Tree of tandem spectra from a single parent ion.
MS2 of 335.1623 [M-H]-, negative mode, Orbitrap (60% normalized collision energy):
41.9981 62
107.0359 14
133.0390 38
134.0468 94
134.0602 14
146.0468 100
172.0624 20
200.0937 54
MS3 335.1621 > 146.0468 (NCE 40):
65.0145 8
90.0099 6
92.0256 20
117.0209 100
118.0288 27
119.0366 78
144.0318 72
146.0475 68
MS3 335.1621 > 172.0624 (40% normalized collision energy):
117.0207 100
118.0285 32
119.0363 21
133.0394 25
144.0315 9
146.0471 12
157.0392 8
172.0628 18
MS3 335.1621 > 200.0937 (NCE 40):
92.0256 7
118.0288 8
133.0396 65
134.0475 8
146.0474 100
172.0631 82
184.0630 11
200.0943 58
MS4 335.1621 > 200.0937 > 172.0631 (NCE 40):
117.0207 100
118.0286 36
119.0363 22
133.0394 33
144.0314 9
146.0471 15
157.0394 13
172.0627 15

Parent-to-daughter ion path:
C18H19N6O- -(C12H15NO)-> C6H4N5-
C18H19N6O- -(C10H13NO)-> C8H6N5-
C18H19N6O- -(C8H9NO)-> C10H10N5- -(C2H4)-> C8H6N5-
Q: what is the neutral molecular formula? C18H20N6O
Can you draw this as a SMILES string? O=C(NC1CCN(c2ncnc3nc[nH]c23)CC1)c1ccccc1C
